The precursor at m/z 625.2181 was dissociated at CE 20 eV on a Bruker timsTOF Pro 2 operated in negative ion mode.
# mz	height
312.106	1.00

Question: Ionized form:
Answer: [2M-H]-
Question: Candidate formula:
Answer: C15H17F2NO4
Question: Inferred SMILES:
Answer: CC1(C(=O)O)CCN(C(=O)Cc2ccccc2OC(F)F)C1
